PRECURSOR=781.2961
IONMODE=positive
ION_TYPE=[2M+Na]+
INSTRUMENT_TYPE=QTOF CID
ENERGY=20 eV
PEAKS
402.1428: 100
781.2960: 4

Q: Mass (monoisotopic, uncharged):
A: 379.1532
Q: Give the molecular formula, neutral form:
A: C21H21N3O4
Q: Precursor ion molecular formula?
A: C42H42N6NaO8+
